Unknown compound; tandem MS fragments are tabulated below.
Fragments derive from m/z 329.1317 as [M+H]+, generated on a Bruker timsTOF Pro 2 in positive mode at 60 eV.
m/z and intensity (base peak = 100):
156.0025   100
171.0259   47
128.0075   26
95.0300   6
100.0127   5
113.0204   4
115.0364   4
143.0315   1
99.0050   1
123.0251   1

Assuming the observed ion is [M+H]+, M is 329.1317 - 1.0073 = 328.1244 Da.
Taking C15H18F2N2O4 from the 60 candidates at 10 ppm (+2.9 ppm error, RDBE 7).
Can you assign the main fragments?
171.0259 C8H5F2O2+, loss of C7H14N2O2
156.0025 C7H2F2O2+, loss of C8H17N2O2
128.0075 C6H2F2O+, loss of C9H17N2O3
115.0364 C6H5F2+, loss of C9H14N2O4
113.0204 C6H3F2+, loss of C9H16N2O4
100.0127 C5H2F2+, loss of C10H17N2O4
Possible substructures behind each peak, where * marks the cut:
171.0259 *C(=O)c1c(F)ccc(F)c1OC
156.0025 *Oc1c(F)ccc(F)c1C(*)=O
128.0075 *Oc1c(F)ccc(F)c1*
115.0364 *c1c(F)ccc(F)c1*
Answer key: 2-[1-(3,6-difluoro-2-methoxybenzoyl)-3-hydroxypiperidin-3-yl]acetamide (C15H18F2N2O4); SMILES COc1c(F)ccc(F)c1C(=O)N1CCCC(O)(CC(N)=O)C1
